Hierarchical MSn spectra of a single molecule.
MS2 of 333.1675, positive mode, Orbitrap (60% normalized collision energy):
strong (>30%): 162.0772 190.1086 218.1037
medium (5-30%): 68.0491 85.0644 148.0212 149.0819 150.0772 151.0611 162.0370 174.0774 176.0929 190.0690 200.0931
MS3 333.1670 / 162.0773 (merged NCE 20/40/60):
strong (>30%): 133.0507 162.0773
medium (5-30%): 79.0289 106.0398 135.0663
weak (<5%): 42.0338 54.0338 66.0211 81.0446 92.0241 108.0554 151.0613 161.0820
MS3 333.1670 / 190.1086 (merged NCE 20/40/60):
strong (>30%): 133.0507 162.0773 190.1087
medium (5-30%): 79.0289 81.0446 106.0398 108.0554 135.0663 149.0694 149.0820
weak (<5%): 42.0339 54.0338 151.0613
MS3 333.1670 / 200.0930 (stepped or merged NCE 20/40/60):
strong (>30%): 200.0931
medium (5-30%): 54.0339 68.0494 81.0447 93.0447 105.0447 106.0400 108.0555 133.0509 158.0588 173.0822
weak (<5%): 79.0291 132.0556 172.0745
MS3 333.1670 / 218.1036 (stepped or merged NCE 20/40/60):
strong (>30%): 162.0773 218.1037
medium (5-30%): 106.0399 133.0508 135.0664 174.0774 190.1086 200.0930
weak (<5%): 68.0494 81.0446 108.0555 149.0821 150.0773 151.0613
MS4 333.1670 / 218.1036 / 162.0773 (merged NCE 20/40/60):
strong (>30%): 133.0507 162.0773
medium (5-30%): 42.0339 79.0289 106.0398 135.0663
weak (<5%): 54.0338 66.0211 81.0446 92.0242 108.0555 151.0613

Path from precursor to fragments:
C15H21N6O3+, minus C8H13NO3 gives C7H8N5+
C15H21N6O3+, minus C6H9NO3 gives C9H12N5+
C15H21N6O3+, minus C5H11NO3 gives C10H10N5+
C15H21N6O3+, minus C5H9NO2 gives C10H12N5O+, minus C3H4O gives C7H8N5+
Anyone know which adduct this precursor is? [M+H]+. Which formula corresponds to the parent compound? C15H20N6O3. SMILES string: N1(c2ncnc3c2ncn3C)CCOC(C(=O)N2CCOCC2)C1. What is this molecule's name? 9-methyl-6-[2-(morpholine-4-carbonyl)morpholin-4-yl]-9H-purine.
